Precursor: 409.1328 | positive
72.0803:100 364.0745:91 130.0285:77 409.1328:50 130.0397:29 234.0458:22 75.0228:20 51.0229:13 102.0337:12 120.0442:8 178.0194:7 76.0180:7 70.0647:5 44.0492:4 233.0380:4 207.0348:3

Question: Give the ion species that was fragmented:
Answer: [M+H]+
Question: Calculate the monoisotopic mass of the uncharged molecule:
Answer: 408.1256
Question: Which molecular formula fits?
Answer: C21H20N4O3S
Question: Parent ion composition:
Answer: C21H21N4O3S+
Question: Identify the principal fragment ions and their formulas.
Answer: 364.0745 C19H14N3O3S+, 234.0458 C11H10N2O2S+, 178.0194 C8H6N2OS+, 130.0285 C8H4NO+, 102.0337 C7H4N+, 75.0228 C6H3+, 72.0803 C4H10N+, 70.0647 C4H8N+
Question: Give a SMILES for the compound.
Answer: CN(C)CCN(C(=O)c1ccc(C#N)cc1)c1nc2cc3c(cc2s1)OCCO3
Question: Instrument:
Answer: Orbitrap ID-X, MSn scans merged into one pseudo-MS2
Question: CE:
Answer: merged NCE 20/30/40/60
